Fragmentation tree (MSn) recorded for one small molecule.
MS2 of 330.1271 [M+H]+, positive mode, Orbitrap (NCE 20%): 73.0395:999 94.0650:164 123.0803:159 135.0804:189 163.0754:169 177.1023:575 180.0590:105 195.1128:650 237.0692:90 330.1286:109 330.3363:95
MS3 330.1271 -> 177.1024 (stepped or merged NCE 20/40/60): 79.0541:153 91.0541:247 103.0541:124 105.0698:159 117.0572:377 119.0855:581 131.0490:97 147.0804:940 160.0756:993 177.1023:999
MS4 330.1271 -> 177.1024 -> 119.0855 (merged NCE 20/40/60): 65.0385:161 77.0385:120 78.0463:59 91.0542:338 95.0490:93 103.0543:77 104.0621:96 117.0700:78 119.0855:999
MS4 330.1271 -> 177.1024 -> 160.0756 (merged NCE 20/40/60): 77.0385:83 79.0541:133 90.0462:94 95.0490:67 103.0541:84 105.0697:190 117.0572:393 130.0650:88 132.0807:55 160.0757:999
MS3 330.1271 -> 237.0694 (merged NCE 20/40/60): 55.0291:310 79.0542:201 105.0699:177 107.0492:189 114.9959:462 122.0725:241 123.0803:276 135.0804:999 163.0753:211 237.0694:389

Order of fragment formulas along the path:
C17H20N3O2S+ -(C7H7NOS)-> C10H13N2O+ -(CH2N2O)-> C9H11+
C17H20N3O2S+ -(C7H7NOS)-> C10H13N2O+ -(H3N)-> C10H10NO+
C17H20N3O2S+ -(C6H7N)-> C11H13N2O2S+
Q: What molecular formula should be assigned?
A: C17H19N3O2S
Q: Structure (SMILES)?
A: Cc1ccc(C)c(OCC(=O)NNC(=S)Nc2ccccc2)c1
Q: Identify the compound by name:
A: 2-[(2,5-dimethylphenoxy)acetyl]-N-phenylhydrazinecarbothioamide
